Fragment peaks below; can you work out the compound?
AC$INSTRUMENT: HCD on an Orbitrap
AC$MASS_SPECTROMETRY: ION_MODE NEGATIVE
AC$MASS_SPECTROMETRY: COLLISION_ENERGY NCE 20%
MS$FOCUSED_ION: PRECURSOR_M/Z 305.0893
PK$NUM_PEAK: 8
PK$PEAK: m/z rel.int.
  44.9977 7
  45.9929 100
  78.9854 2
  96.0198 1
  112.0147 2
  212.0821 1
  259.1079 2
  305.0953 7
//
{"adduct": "[M+HCOO]-", "formula": "C12H12N4O3", "smiles": "C(NC(=O)Cn1ccnc1[N+](=O)[O-])c1ccccc1", "name": "Benznidazole"}
